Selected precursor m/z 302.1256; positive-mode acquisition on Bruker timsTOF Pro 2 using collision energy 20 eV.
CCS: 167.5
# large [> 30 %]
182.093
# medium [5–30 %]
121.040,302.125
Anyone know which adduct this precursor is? [M+H]+. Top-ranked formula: C14H15N5O3. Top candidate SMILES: COC(=O)C1CCn2c(nnc2C(=O)Nc2ccccn2)C1.
